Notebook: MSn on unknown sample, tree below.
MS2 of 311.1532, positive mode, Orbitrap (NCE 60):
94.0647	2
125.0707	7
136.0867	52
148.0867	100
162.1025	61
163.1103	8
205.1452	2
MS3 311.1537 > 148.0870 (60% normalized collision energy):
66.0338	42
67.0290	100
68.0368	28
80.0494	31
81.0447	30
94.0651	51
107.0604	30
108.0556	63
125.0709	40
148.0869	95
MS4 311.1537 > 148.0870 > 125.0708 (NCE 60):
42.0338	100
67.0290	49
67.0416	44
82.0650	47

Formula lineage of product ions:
C14H23N4O2S+ -(C6H13NO2S)-> C8H10N3+
Adduct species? [M+H]+
Which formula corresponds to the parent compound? C14H22N4O2S
Exam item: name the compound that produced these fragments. N-{[1-(4,6-dimethylpyrimidin-2-yl)azetidin-3-yl]methyl}-N-methylcyclopropanesulfonamide
Annotated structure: Cc1cc(C)nc(N2CC(CN(C)S(=O)(=O)C3CC3)C2)n1
